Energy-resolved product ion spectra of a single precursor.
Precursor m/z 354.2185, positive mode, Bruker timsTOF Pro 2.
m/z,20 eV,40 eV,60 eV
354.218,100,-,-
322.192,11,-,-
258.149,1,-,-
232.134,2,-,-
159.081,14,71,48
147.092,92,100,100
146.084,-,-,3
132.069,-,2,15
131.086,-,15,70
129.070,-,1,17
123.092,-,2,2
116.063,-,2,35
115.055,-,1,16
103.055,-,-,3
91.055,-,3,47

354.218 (C21H28N3O2+) dominates at low energy and 147.092 (C9H11N2+) at high energy.
{"adduct": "[M+H]+", "formula": "C21H27N3O2", "smiles": "C1C(OC)CN(C(=O)c2ccc(C)c3c2CCC3)C1c1nc(C)c(C)[nH]1", "name": "2-[(2S,4R)-4-methoxy-1-(7-methyl-2,3-dihydro-1H-indene-4-carbonyl)pyrrolidin-2-yl]-4,5-dimethyl-1H-imidazole"}
